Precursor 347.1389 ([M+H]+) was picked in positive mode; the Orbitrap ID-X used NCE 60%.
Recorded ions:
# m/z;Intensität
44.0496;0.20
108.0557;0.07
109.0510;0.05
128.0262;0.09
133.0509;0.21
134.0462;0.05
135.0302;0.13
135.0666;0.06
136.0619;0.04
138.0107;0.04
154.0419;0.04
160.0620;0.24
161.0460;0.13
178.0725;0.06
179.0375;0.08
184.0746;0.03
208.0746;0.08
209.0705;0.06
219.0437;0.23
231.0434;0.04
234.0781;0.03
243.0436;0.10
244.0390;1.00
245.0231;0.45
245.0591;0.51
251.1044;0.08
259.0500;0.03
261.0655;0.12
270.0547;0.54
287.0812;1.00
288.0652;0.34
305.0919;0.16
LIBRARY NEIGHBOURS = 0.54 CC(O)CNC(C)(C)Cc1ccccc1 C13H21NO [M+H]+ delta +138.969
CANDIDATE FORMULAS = C21H18N2O3 (-0.3 ppm), C16H19ClN6O (+2.1 ppm), C15H24Cl2N4O (-3.2 ppm), C18H19FN2O4 (-3.6 ppm), C21H21ClF2 (+4.7 ppm); 38 CHNOPSFCl formulas within 5 ppm
FORMULA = C16H19ClN6O
FRAGMENTS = 288.0652 C13H11ClN5O+; 287.0812 C13H12ClN6+; 270.0547 C13H9ClN5+; 244.0390 C11H7ClN5+; 160.0620 C7H6N5+
CLASS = Imidazopyrimidines / Purines and purine derivatives
SMILES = CC(C)n1cnc2c(Nc3cccc(Cl)c3)nc(NCCO)nc21
